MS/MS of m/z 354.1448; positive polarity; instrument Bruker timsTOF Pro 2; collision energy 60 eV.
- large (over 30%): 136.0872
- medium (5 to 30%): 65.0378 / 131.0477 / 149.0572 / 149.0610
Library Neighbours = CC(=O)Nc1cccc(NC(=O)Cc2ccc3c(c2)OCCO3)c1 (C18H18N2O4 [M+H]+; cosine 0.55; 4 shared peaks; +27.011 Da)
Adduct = [M+H-NH3]+
Formula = C19H22N4O4
Groups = amide, benzene ring, pyrazole
Smiles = Cn1ncc2c1CCN(C(=O)CCc1ccc3c(c1)OCCO3)C2C(N)=O
